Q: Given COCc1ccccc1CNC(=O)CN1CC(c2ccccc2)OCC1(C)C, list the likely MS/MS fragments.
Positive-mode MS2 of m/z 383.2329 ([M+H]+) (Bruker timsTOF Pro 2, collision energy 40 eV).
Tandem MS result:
strong (>30%): 105.0703 [C8H9+] 132.0813 [C9H10N+] 204.1391 [C13H18NO+]
medium (5-30%): 118.0657 [C8H8N+] 120.0813 [C8H10N+] 130.0653 [C9H8N+] 134.0966 [C9H12N+] 222.1280
